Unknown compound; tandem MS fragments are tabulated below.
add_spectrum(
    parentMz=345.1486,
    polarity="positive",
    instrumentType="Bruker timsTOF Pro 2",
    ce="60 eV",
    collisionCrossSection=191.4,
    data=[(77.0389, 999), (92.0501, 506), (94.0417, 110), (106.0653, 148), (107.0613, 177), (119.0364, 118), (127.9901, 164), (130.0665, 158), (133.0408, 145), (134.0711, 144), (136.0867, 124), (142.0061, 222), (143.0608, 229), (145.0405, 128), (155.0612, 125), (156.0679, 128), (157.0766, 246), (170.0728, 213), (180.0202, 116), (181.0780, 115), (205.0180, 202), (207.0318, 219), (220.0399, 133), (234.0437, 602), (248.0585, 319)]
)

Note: [M+H]+ assumed; M = 345.1486 - 1.0073 = 344.1413 Da.
Taking C18H21ClN4O from the 71 candidates at 10 ppm (+2.7 ppm error, RDBE 10).
Identify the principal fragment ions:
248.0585 C12H11ClN3O+, loss of C6H11N
234.0437 C11H9ClN3O+, loss of C7H13N
207.0318 C10H8ClN2O+, loss of C8H14N2
205.0180 C10H6ClN2O+, loss of C8H16N2
143.0608 C9H7N2+, loss of C9H15ClN2O
92.0501 C6H6N+, loss of C12H16ClN3O
77.0389 C6H5+, loss of C12H17ClN4O; phenyl
Candidate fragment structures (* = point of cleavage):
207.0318 *c1cnn(-c2ccccc2)c(=O)c1Cl
205.0180 *c1cnn(-c2ccccc2)c(=O)c1Cl
77.0389 *c1ccccc1
Pretty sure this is O=c1c(Cl)c(N2CCN(CC3CC3)CC2)cnn1-c1ccccc1 - formula checks out as C18H21ClN4O.
